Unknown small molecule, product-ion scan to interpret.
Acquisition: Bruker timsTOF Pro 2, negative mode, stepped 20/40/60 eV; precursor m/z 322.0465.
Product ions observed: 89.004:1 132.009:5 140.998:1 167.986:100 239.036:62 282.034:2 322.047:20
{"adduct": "[M-H]-", "neutral_mass": "323.0536", "formula": "C13H13ClF3NO3", "groups": "amide; benzene ring; trifluoromethyl; aryl chloride", "smiles": "O=C(Nc1ccc(OCC(F)(F)F)c(Cl)c1)C1CCCO1"}
